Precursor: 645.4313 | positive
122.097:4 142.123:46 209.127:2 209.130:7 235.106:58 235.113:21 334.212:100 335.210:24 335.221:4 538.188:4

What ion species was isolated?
[2M+Na]+
Neutral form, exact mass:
311.2209
So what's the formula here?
C16H29N3O3
Which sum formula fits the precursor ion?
C32H58N6NaO6+
Give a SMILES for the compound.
CC1COC(C)(C)CN1CC(=O)NC(=O)NC1CCCCC1
Instrument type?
Bruker timsTOF Pro 2
Energy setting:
60 eV
CCS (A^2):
279.2
